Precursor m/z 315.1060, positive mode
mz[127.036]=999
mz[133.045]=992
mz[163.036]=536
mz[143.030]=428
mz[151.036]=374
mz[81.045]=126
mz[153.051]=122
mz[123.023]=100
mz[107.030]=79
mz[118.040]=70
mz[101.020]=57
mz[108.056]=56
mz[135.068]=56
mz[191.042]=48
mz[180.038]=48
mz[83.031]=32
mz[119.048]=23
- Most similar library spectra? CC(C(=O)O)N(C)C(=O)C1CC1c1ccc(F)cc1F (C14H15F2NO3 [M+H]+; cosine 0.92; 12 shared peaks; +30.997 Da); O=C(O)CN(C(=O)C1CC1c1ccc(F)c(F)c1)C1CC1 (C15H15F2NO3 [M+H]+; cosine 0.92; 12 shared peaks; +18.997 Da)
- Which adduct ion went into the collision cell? [M+H]+
- Empirical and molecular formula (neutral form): C16H12F2N4O
- Identify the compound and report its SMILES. n1c(-c2ncncc2C)noc1C1CC1c1ccc(F)cc1F
- Instrument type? Bruker timsTOF Pro 2
- Which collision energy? 60 eV
- CCS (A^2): 174.2
